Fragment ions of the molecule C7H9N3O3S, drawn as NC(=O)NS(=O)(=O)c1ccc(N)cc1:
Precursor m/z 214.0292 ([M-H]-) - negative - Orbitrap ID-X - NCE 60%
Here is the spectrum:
171.0226  0.257 C6H7N2O2S-; 79.9806  1.000 H2NO2S-;
78.9728  0.875 HNO2S-; 77.9651  0.156 NO2S-;
63.9619  0.212 O2S-; 61.9701  0.413 NOS-
